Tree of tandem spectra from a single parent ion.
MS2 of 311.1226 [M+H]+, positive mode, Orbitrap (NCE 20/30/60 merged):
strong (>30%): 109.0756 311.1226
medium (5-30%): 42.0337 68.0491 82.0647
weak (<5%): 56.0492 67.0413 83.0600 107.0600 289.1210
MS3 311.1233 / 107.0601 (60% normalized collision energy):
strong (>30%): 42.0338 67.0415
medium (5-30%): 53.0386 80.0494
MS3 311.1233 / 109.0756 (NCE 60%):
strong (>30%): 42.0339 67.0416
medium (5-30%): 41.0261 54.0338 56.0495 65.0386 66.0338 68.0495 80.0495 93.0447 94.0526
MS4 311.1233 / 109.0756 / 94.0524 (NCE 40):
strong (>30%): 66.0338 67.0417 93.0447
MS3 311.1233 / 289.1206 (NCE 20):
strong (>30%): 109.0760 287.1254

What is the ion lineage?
C13H14F3N6+, minus C7H7F3N4 gives C6H7N2+
C13H14F3N6+, minus C7H5F3N4 gives C6H9N2+, minus CH3 gives C5H6N2+
1. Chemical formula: C13H13F3N6
2. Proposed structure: Cn1cc(CCNc2nccn3nc(C(F)(F)F)cc23)cn1
